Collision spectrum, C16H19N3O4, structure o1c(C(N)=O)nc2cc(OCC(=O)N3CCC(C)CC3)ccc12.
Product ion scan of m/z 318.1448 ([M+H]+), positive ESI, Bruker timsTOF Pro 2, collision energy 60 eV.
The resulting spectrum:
ABUNDANT [30-100%]: [84.081 [C5H10N+]]
LESS ABUNDANT [5-30%]: [70.066 [C4H8N+] 82.066 [C5H8N+] 90.034 [C6H4N+] 98.097 [C6H12N+] 118.029 [C7H4NO+] 126.092 [C7H12NO+]]
LOW ABUNDANCE [0-5%]: [67.055 [C5H7+] 68.050 [C4H6N+] 71.074 [C4H9N+] 92.050 [C6H6N+] 93.034 [C6H5O+] 98.061 [C5H8NO+] 100.113 [C6H14N+] 112.076 [C6H10NO+] 112.113 [C7H14N+] 120.045 [C7H6NO+] 121.029 [C7H5O2+] 140.108 [C8H14NO+] 148.040 [C8H6NO2+]]
